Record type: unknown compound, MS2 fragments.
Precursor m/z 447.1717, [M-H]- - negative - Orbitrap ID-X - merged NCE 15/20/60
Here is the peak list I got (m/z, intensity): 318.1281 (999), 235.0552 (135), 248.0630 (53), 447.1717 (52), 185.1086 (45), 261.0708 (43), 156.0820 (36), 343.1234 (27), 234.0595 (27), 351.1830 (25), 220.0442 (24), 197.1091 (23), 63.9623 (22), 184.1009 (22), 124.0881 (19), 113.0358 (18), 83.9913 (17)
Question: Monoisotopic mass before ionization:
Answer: 448.1780
Question: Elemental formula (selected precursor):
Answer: C21H27N4O5S-
Question: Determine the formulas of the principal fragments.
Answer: 318.1281 C16H20N3O2S-; 185.1086 C12H13N2-; 156.0820 C11H10N-
Question: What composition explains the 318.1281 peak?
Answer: C16H20N3O2S-
Question: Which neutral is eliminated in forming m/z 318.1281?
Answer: C5H7NO3
Question: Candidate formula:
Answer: C21H28N4O5S
Question: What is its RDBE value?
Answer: 10
Question: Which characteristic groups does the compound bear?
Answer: ester, methoxy, sulfonamide, urea, benzene ring
Question: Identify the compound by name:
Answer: METHYL N-({4-[4-METHYL-5-(4-METHYLPHENYL)-1,1-DIOXIDO-3-ISOTHIAZOLYL]-1,4-DIAZEPAN-1-YL}CARBONYL)ALANINATE
Question: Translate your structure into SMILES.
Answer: COC(=O)C(C)NC(=O)N1CCCN(C2=NS(=O)(=O)C(c3ccc(C)cc3)=C2C)CC1
